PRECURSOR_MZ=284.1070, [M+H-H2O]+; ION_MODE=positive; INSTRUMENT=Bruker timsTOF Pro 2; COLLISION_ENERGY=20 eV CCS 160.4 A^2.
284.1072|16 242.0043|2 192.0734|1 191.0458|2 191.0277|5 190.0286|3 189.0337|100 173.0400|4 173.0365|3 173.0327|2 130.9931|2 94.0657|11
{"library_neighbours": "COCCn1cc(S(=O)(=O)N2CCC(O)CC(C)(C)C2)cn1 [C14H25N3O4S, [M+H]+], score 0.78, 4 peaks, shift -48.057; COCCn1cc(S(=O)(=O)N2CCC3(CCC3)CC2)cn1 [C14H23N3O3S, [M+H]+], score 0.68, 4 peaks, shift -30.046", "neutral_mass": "301.1096", "formula": "C12H19N3O4S", "fragments": "189.0337 C6H9N2O3S+, 173.0365 C6H9N2O2S+, 94.0657 C6H8N+", "rdbe": "5", "smiles": "COCCn1cc(S(=O)(=O)N2CC(O)C3(CC3)C2)cn1"}
